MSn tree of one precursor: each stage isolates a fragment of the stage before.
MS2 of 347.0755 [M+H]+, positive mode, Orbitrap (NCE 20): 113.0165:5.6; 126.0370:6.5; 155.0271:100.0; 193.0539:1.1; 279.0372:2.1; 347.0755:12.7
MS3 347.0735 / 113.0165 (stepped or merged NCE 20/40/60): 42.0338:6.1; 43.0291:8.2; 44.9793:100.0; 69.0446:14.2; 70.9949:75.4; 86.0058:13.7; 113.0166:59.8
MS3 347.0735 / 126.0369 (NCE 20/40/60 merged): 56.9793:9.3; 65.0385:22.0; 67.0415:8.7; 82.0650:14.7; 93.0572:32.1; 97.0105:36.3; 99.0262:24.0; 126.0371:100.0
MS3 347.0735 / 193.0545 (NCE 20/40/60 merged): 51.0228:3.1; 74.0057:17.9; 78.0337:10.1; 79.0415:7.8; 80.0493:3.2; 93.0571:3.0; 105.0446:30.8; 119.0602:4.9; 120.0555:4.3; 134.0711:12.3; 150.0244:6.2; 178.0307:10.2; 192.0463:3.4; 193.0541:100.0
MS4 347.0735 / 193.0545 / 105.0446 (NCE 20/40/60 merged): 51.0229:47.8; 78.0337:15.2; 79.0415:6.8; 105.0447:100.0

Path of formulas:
C14H15N6OS2+, minus C10H10N4OS gives C4H5N2S+
C14H15N6OS2+, minus C6H6N2OS gives C8H9N4S+
FORMULA: C14H14N6OS2
SMILES: n1(C)c(SCc2csc(NC(C)=O)n2)nnc1-c1ccncc1
